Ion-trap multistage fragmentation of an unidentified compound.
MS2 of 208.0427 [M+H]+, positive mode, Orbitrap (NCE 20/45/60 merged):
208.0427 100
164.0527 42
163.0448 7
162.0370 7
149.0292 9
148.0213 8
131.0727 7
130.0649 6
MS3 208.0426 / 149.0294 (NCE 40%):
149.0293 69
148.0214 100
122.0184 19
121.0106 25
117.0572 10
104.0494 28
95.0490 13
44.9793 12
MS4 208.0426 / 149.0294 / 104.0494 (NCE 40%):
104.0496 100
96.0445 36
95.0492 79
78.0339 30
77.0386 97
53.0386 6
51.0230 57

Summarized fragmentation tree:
C10H10NO2S+, minus C2H3O2 gives C8H7NS+, minus CHS gives C7H6N+
Question: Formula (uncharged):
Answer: C10H9NO2S
Question: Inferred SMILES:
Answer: Cc1ccnc2sc(C(=O)O)c(C)c12
